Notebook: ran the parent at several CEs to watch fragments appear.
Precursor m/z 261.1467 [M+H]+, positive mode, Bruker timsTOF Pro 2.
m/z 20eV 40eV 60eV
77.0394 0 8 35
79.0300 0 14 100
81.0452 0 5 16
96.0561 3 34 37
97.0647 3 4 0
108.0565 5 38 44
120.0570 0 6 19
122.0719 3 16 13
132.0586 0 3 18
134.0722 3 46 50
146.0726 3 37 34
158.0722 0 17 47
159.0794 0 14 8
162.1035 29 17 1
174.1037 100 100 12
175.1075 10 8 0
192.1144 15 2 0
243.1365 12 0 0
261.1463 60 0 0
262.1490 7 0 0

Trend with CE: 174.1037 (C10H12N3+) dominant early, 79.0300 (C4H3N2+) dominant late.
Which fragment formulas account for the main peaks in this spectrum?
243.1365 C12H15N6+; 192.1144 C10H14N3O+; 174.1037 C10H12N3+; 162.1035 C9H12N3+; 158.0722 C9H8N3+; 146.0726 C8H8N3+; 134.0722 C7H8N3+; 122.0719 C6H8N3+
Which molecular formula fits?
C12H16N6O
Which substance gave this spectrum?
1-(pyrimidin-2-yl)-3-[(1H-1,2,3-triazol-1-yl)methyl]piperidin-3-ol
Assigned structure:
OC1(Cn2ccnn2)CCCN(c2ncccn2)C1
